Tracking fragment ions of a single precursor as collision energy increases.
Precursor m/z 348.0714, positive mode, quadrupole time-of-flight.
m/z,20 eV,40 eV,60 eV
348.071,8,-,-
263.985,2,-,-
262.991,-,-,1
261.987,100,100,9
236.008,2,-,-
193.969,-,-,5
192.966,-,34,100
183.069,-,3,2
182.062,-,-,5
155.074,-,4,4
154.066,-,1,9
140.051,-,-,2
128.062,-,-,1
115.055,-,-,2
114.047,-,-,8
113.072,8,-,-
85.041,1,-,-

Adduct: [M+H]+
Fragments: 261.987 C12H9BrNO+
Formula: C16H18BrN3O
Smiles: Cn1c(C(=O)N2CCC(N)C2)ccc1-c1ccc(Br)cc1
